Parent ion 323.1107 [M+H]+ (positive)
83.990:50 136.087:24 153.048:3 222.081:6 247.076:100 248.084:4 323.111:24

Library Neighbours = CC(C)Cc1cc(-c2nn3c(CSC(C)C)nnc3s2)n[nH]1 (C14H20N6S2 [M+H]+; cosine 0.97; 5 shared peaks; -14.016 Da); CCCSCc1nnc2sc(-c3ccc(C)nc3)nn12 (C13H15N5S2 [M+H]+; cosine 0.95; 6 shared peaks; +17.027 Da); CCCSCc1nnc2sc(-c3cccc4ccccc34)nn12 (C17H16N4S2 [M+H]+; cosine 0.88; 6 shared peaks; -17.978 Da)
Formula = C13H18N6S2
Precursor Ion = C13H19N6S2+
Fragments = 248.084 C10H12N6S+, 247.076 C10H11N6S+
Smiles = CCCSCc1nnc2sc(-c3cc(C(C)C)[nH]n3)nn12
Instrument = Orbitrap ID-X
Collision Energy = NCE 30%
